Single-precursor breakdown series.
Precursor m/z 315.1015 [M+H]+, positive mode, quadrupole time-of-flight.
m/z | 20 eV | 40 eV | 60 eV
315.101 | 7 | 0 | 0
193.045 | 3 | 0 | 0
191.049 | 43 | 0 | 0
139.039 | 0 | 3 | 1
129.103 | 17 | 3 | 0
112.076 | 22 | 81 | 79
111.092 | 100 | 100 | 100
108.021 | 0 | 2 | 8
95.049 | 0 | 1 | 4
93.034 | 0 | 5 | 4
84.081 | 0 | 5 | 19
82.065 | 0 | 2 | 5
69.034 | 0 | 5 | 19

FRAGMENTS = 191.049 C6H11N2O3S+, 129.103 C6H13N2O+, 112.076 C6H10NO+, 111.092 C6H11N2+, 84.081 C5H10N+, 69.034 C4H5O+
FORMULA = C13H18N2O5S
SMILES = COc1cccc(O)c1S(=O)(=O)NCCN1CCCC1=O
